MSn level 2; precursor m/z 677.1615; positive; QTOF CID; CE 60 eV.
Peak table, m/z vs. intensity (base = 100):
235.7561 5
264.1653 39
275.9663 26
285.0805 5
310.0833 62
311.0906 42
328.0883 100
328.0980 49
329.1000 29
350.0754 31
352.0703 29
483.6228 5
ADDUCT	[2M+Na]+
FORMULA	C11H16F3N3O3S
SMILES	c1(C(F)(F)F)nn(C)cc1S(=O)(=O)N1CC(C)C(CO)C1
